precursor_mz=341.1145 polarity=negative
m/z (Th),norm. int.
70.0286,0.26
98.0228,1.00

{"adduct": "[M-H]-", "candidate_formulas": "C18H18N2O5 (+0.6 ppm), C24H16F2 (-0.7 ppm), C10H19F5N2O5 (+1.1 ppm), C14H28ClO3PS (+9.5 ppm); 79 CHNOPSFCl formulas within 10 ppm", "formula": "C18H18N2O5", "smiles": "C(=O)(NCc1cc(C)c(C(=O)O)o1)C1CC(=O)N(c2ccccc2)C1", "instrument": "Bruker timsTOF Pro 2", "collision_energy": "60 eV", "ccs": "191.5"}
